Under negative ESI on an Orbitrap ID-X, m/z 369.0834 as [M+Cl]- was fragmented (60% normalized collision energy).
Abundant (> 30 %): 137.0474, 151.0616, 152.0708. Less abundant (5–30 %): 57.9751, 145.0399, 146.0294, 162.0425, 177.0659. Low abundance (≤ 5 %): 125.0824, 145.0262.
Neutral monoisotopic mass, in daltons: 334.1151
Parent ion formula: C17H19ClFN2O2S-
Deduce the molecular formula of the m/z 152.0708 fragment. C8H10NO2-
Anyone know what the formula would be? C17H19FN2O2S
Double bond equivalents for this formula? 9
Give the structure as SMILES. COc1cc(NC(=S)NCCc2ccc(F)cc2)cc(OC)c1
